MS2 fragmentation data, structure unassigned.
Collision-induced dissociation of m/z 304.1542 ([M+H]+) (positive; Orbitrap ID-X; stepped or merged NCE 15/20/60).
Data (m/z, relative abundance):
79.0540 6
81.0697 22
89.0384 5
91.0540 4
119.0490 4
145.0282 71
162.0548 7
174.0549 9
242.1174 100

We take [M+H]+, so the intact neutral weighs 304.1542 - 1.0073 = 303.1469 Da.
Only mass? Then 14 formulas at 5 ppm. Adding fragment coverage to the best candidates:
C17H21NO4 -0.4 ppm, 100%
C8H23FN5O4P -0.8 ppm, 82%
C11H22N5O3P +3.0 ppm, 62%
Consensus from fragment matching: C17H21NO4 (-0.4 ppm error, RDBE 8).
Assigned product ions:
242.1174 C15H16NO2+, loss of C2H6O2
174.0549 C10H8NO2+, loss of C7H14O2
162.0548 C9H8NO2+, loss of C8H14O2
145.0282 C9H5O2+, loss of C8H17NO2
81.0697 C6H9+, loss of C11H13NO4
Thus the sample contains N-((1-(2-hydroxyethoxy)cyclopentyl)methyl)benzofuran-2-carboxamide (C17H21NO4), drawn as O=C(NCC1(OCCO)CCCC1)c1cc2ccccc2o1.
